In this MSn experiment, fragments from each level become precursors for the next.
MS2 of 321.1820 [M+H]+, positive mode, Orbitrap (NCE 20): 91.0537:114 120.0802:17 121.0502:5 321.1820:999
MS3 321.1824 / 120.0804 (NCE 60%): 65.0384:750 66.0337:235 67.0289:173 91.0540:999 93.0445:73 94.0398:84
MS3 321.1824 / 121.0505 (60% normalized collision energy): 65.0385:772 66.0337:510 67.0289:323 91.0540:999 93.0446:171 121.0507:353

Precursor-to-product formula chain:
C18H21N6+, minus C10H11N5 gives C8H10N+
C18H21N6+, minus C13H16N2 gives C5H5N4+
Which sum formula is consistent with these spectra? C18H20N6. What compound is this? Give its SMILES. c1ccc(CN2CC3CN(c4ncnc5[nH]ncc45)CC3C2)cc1. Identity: 2-benzyl-5-{1H-pyrazolo[3,4-d]pyrimidin-4-yl}-octahydropyrrolo[3,4-c]pyrrole.
